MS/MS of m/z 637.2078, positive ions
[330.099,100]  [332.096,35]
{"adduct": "[2M+Na]+", "neutral_mass": "307.1088", "formula": "C15H18ClN3O2", "instrument": "Bruker timsTOF Pro 2", "collision_energy": "20 eV", "ccs": "237.5"}
